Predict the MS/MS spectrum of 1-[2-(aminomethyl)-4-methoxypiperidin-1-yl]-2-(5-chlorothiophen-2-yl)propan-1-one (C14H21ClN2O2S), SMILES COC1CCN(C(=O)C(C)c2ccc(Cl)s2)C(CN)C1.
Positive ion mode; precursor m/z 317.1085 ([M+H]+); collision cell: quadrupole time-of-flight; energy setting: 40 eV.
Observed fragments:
(84.081,3) <C5H10N+> / (96.081,11) <C6H10N+> / (109.011,6) <C6H5S+> / (110.019,7) <C6H6S+> / (113.108,4) <C6H13N2+> / (128.107,5) <C7H14NO+> / (144.988,100) <C6H6ClS+> / (172.983,3) <C7H6ClOS+> / (174.014,6) <C7H9ClNS+> / (256.056,5) <C12H15ClNOS+> / (285.083,3) <C13H18ClN2OS+> / (300.083,8) <C14H19ClNO2S+>
